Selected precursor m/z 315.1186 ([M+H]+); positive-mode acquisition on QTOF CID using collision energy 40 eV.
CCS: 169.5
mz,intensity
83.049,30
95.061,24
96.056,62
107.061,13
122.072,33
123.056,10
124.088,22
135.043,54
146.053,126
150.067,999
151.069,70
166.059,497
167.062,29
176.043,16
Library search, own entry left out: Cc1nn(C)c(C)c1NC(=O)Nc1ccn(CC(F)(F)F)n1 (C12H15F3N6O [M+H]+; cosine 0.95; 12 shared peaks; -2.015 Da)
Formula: C12H13F3N6O
SMILES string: CCc1ncc(NC(=O)Nc2ccn(CC(F)(F)F)n2)cn1
